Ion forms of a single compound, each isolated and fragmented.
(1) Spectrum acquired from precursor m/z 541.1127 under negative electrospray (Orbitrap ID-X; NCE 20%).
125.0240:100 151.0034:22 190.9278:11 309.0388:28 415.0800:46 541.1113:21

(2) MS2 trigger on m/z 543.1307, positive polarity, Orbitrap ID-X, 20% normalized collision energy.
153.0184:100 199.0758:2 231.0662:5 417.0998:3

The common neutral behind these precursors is 542.1200 from 541.1127 as [M-H]-; 542.1234 from 543.1307 as [M+H]+.
Composition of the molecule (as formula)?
C30H22O10
Give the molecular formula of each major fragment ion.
from the [M+H]+ precursor, 417.0998 C24H17O7+; 231.0662 C13H11O4+; 153.0184 C7H5O4+
Identify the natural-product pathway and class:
Shikimates and Phenylpropanoids > Flavonoids > Flavanones
Annotated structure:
O=C1c2c(O)cc(O)cc2OC(c2ccc(O)cc2)C1C1C(=O)c2c(O)cc(O)cc2OC1c1ccc(O)cc1
Organism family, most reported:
Thymelaeaceae
